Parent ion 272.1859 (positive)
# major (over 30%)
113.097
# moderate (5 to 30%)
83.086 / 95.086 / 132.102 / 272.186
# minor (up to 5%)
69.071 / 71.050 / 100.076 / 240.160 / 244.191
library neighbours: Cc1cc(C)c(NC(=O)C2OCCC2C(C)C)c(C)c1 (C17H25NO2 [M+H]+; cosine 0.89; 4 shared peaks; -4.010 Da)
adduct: [M+H]+
formula: C14H25NO4
precursor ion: C14H26NO4+
name: rac-3-(methoxymethyl)-4-[(2R,3R)-3-(propan-2-yl)oxolane-2-carbonyl]morpholine
smiles: COCC1COCCN1C(=O)C1OCCC1C(C)C
instrument: Bruker timsTOF Pro 2
collision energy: 20/40/60 eV combined
ccs: 158.4
